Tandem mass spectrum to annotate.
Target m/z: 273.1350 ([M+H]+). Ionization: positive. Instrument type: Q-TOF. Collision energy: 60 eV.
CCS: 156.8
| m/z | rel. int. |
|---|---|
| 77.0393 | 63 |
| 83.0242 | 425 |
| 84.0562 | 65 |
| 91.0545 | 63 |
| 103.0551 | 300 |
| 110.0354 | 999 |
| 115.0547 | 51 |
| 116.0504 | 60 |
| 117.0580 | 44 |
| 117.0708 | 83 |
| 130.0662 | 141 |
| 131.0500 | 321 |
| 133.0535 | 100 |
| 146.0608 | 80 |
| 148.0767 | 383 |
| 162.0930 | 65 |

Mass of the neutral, [M+H]+ basis: 273.1350 - 1.0073 = 272.1277 Da
20 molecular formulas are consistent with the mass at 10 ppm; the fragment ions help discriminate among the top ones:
C14H16N4O2 +1.5 ppm, 100%
C11H17FN4O3 -2.7 ppm, 80%
C11H20ClF3N2 +3.7 ppm, 60%
C9H17ClN8 +4.6 ppm, 90%
C14H16N4O2 was retained as the molecular formula: +1.5 ppm, RDBE 9, best fragment agreement.
Identify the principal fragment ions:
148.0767 C9H10NO+, loss of C5H7N3O
133.0535 C6H5N4+, loss of C8H12O2
131.0500 C9H7O+, loss of C5H10N4O
130.0662 C9H8N+, loss of C5H9N3O2
117.0708 C9H9+, loss of C5H8N4O2
110.0354 C4H4N3O+, loss of C10H13NO
103.0551 C8H7+, loss of C6H10N4O2
Annotation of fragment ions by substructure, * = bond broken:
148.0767 *C1CCN(*)c2c(O)cccc21
131.0500 *CC(C)c1cccc(O)c1*
110.0354 *C(=O)c1ncn(C)n1
Record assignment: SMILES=CC1CCN(C(=O)c2ncn(C)n2)c2c(O)cccc21; formula=C14H16N4O2
